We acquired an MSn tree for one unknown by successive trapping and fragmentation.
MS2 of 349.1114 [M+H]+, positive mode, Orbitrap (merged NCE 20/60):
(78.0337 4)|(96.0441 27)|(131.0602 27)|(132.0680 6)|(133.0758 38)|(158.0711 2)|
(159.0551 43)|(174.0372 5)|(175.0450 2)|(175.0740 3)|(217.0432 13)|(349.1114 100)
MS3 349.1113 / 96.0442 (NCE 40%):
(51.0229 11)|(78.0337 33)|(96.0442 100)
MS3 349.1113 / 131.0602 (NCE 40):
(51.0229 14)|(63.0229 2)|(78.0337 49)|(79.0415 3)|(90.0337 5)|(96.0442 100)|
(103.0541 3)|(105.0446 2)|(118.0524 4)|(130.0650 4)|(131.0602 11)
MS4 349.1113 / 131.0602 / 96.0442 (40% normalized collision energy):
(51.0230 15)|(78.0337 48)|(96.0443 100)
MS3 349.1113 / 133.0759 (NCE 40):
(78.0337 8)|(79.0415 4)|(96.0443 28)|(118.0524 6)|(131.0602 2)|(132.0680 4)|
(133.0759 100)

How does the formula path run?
C19H17N4OS+, minus C11H10N2OS gives C8H7N2+
C19H17N4OS+, minus C11H8N2OS gives C8H9N2+
{"formula": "C19H16N4OS", "smiles": "Cc1nc2ccccn2c1C(=O)NCc1cncc(-c2cccs2)c1"}
